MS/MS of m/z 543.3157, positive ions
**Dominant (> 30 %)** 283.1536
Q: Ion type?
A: [2M+Na]+
Q: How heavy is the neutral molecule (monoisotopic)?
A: 260.1637
Q: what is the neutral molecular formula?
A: C14H20N4O
Q: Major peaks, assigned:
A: 283.1536 C14H20N4NaO+
Q: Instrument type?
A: Bruker timsTOF Pro 2
Q: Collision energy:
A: 20 eV
Q: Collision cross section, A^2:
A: 240.4
